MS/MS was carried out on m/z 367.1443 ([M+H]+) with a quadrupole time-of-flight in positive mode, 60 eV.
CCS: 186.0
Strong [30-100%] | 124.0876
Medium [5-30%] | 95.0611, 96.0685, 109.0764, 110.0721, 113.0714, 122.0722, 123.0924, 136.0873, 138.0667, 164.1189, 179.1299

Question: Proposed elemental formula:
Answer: C16H22N4O4S
Question: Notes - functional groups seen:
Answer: lactam; sulfonamide; furan; pyrazole
Question: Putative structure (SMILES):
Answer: Cc1cc(N2CCCC(NS(=O)(=O)c3cc(C)oc3C)C2=O)n(C)n1
